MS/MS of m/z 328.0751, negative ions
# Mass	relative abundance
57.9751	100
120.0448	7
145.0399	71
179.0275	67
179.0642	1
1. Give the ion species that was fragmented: [M-H]-
2. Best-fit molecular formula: C16H15N3O3S
3. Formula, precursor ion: C16H14N3O3S-
4. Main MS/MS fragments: 179.0275 C8H7N2OS-, 145.0399 C8H5N2O-, 57.9751 CNS-
5. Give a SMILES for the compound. c1ccc(C(=O)NC(=S)NC(=O)Nc2cccc(OC)c2)cc1
6. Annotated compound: N-benzoyl-N'-(3-methoxyphenyl)dicarbonimidothioic diamide
7. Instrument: Orbitrap ID-X
8. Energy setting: NCE 20
